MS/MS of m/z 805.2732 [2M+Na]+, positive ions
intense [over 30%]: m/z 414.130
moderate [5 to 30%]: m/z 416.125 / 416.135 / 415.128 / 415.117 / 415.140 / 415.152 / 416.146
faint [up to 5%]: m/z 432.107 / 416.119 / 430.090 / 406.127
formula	C18H22ClN5O3
rdbe	10
instrument	Bruker timsTOF Pro 2
collision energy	40 eV
ccs	267.2
